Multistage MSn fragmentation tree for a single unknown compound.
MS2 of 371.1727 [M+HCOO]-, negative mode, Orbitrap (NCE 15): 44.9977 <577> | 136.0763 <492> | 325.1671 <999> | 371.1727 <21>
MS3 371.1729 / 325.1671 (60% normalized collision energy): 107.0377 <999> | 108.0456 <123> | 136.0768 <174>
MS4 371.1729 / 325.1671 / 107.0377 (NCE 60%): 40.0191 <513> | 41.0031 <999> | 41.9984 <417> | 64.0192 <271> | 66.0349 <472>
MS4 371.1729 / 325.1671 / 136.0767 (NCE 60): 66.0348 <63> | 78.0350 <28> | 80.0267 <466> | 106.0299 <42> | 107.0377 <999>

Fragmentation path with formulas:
C19H23N4O4-, minus CH2O2 gives C18H21N4O2-, minus C12H16N3O gives C6H5NO-
C19H23N4O4-, minus CH2O2 gives C18H21N4O2-, minus C10H11N3O gives C8H10NO-
- What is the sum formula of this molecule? C18H22N4O2
- Structure, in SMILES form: CCOc1cccc(NC(=O)NC2CCN(c3ccccn3)C2)c1
